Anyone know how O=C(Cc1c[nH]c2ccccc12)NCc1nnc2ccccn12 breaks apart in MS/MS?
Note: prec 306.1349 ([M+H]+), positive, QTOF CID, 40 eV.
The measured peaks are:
S (30-100%): 120.0562 / 130.0658 / 132.0562 / 149.0828
M (5-30%): 78.0337 / 175.0618
W (0-5%): 93.0449 / 158.0609
CCS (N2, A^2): 166.1
